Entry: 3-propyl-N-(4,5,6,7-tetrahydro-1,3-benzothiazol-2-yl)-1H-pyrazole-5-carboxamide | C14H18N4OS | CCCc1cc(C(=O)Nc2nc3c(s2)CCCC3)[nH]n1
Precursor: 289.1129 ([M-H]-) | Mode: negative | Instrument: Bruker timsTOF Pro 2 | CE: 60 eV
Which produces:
MAJOR: 119.062 [C7H7N2-] / 126.038 [C6H8NS-]
MODERATE: 81.049 / 92.050 [C6H6N-] / 109.077 [C6H9N2-] / 109.080 / 125.018 [C5H5N2S-] / 153.048 [C7H9N2S-] / 156.056 / 177.048 / 177.078
MINOR: 81.046 [C4H5N2-]
CCS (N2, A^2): 177.2
